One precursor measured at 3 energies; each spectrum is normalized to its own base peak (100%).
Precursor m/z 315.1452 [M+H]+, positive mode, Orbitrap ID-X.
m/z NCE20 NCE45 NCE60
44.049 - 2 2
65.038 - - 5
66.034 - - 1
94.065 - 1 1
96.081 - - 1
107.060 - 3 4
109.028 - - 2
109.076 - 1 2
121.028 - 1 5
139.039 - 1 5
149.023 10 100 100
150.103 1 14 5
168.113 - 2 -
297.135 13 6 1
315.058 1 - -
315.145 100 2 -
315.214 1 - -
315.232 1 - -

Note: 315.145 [C16H19N4O3+] is the top peak at low CE, replaced by 149.023 [C8H5O3+] once the energy is high.
1. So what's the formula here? C16H18N4O3
2. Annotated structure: Cc1cc(N(C)C)nc(CNC(=O)c2ccc3c(c2)OCO3)n1
